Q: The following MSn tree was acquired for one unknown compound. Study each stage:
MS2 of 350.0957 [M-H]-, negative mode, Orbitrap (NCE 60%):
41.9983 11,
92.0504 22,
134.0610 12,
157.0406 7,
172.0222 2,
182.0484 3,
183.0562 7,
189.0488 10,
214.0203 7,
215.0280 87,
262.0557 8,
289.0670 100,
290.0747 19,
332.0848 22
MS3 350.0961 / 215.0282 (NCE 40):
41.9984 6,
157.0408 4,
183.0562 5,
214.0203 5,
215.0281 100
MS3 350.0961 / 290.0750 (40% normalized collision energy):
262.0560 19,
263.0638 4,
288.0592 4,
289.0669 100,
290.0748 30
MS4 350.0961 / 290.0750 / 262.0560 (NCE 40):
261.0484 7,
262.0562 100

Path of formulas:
C19H16N3O2S-, minus C8H9NO gives C11H7N2OS-
C19H16N3O2S-, minus C2H4O2 gives C17H12N3S-, minus CH2N gives C16H10N2S-
1. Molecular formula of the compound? C19H17N3O2S
2. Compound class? Anilides
3. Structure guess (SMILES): CC(=O)Nc1ccc(C(=O)Nc2cc(-c3cccs3)ccc2N)cc1
4. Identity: 4-(Acetylamino)-N-[2-amino-5-(2-thienyl)phenyl]benzamide
